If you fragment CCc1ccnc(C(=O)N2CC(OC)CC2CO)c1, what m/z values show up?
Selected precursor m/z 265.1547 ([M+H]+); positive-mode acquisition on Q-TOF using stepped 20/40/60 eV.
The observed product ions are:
MAJOR: 114.092	106.066	247.145
MODERATE: 82.066	77.040	265.156	79.055	134.061	152.071
MINOR: 80.051	189.103	207.113
